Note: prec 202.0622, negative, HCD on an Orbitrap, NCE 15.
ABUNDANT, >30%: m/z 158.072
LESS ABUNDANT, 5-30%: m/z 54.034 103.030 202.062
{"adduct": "[M-H]-", "neutral_mass": "203.0695", "formula": "C10H9N3O2", "fragments": "158.072 C9H8N3-", "neutral_losses": "CO2 (carbon dioxide) to 158.072", "rdbe": "8", "smiles": "Cn1nc(-c2ccncc2)cc1C(=O)O", "name": "1-methyl-3-(pyridin-4-yl)-1H-pyrazole-5-carboxylic acid"}
